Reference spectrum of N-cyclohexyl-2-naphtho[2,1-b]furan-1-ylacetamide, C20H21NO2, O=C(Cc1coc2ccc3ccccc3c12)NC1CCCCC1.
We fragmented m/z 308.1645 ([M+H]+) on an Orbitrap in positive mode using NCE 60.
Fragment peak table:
119.0488 : 100
91.0539 : 49
181.0649 : 33 [C13H9O+]
55.0540 : 18 [C4H7+]
155.0854 : 16 [C12H11+]
109.0644 : 13 [C7H9O+]
83.0852 : 10 [C6H11+]
153.0698 : 9 [C12H9+]
165.0692 : 3 [C13H9+]
190.1224 : 3
183.0801 : 3 [C13H11O+]
